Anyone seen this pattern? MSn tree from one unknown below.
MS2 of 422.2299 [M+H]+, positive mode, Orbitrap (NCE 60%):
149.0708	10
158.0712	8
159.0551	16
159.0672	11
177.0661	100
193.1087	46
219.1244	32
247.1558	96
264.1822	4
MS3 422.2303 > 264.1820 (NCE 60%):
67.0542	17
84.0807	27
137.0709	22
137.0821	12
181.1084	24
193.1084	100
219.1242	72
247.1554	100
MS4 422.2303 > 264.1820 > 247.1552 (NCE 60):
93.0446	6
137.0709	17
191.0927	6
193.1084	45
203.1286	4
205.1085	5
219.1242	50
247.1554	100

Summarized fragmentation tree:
C22H28N7O2+ -(C9H6N2O)-> C13H22N5O+ -(H3N)-> C13H19N4O+
FORMULA	C22H27N7O2
SMILES	N(C(=O)c1cccc2[nH]c(C)nc12)C1CCCN(c2cc(N3CCOCC3)ncn2)C1
